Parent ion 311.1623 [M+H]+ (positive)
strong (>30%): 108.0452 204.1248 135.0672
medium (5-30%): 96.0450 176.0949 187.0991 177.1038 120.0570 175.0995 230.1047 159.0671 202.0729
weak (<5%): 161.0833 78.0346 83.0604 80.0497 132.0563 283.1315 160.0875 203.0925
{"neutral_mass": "310.1542", "formula": "C16H18N6O", "smiles": "Cc1c[nH]cc1C(=O)N1CCC(Nc2ccc3nccn3n2)C1", "instrument": "Bruker timsTOF Pro 2", "collision_energy": "40 eV", "ccs": "177.8"}
